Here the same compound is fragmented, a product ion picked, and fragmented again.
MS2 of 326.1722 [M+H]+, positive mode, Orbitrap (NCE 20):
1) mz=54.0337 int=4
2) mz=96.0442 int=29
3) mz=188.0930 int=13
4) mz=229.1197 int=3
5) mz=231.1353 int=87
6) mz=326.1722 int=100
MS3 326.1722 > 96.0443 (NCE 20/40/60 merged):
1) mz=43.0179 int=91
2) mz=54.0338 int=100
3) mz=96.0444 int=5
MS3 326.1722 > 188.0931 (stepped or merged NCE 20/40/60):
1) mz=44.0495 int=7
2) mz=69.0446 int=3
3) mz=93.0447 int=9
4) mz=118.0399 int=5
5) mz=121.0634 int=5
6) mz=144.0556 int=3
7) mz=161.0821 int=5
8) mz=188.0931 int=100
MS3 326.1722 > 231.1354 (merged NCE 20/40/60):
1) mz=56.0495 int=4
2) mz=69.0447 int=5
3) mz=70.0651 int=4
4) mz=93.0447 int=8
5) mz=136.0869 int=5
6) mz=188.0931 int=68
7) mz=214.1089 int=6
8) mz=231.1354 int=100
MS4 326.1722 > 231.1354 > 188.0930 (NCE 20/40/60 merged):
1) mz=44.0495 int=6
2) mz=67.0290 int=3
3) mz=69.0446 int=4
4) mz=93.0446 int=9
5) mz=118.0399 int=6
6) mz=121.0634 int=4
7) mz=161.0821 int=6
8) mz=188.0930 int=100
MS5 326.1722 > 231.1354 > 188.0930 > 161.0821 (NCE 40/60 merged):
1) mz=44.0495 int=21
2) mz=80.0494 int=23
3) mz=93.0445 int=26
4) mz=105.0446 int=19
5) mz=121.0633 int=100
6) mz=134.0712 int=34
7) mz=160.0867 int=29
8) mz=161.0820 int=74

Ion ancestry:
C16H20N7O+ -(C11H14N6)-> C5H6NO+
C16H20N7O+ -(C7H10N2O)-> C9H10N5+
C16H20N7O+ -(C5H5NO)-> C11H15N6+ -(C2H5N)-> C9H10N5+ -(CHN)-> C8H9N4+
Q: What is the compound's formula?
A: C16H19N7O
Q: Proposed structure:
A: Cc1oncc1CN1CCN(c2cc(-n3cccn3)ncn2)CC1
